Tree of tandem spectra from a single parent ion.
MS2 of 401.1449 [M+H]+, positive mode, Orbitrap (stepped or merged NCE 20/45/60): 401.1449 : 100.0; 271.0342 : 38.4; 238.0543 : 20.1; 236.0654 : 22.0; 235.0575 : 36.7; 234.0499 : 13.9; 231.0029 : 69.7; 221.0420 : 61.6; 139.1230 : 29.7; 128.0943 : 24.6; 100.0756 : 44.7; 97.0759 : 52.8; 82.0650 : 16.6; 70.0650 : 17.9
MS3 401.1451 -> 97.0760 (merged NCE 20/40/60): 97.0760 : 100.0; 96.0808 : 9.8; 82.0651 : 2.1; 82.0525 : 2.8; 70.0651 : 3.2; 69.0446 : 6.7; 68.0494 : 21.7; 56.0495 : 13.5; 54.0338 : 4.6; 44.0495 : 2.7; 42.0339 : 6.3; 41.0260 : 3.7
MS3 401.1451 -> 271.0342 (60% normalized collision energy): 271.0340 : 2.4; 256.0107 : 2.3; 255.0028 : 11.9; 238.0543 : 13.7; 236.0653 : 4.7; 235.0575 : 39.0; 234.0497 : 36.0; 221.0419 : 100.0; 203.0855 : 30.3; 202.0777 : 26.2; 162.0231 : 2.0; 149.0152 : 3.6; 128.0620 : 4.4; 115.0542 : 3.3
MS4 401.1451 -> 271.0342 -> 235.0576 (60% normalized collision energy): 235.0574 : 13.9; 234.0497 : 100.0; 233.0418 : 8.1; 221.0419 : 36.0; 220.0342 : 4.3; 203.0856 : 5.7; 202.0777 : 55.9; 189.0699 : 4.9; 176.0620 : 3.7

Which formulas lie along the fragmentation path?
C22H26ClN2OS+ -(C17H17ClOS)-> C5H9N2+
C22H26ClN2OS+ -(C6H14N2O)-> C16H12ClS+ -(ClH)-> C16H11S+
Which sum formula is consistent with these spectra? C22H25ClN2OS
Molecule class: Benzothiopyrans / 1-benzothiopyrans
Deduced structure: c1cc2c(cc1Cl)C(=CCCN1CCN(CCO)CC1)c1ccccc1S2
Title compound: Zuclopenthixol
